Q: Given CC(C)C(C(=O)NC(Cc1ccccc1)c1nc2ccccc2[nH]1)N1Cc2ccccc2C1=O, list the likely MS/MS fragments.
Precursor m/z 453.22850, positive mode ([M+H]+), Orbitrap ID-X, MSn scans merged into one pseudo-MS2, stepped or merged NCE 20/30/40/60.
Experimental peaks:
134.05999, 1.00
146.05997, 0.56
116.04945, 0.46
188.10701, 0.38
187.12302, 0.36
91.05415, 0.31
221.10743, 0.26
89.03853, 0.24
206.08390, 0.19
55.05421, 0.14
215.11800, 0.13
65.03851, 0.11
